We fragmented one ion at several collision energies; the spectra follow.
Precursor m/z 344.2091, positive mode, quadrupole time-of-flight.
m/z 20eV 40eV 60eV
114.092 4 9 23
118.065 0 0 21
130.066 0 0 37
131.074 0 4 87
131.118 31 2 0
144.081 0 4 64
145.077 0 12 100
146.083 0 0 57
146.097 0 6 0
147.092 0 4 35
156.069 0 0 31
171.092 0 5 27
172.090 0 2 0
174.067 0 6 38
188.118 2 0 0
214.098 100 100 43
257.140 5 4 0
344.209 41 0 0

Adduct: [M+H]+
Formula: C18H25N5O2
Smiles: Cc1ccc(-n2nc(NC(=O)NCCN3CCOCC3)cc2C)cc1
